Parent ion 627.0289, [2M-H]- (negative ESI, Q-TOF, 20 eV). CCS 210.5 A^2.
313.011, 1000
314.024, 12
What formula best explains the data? C9H9F3N2O5S. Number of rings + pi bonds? 5.
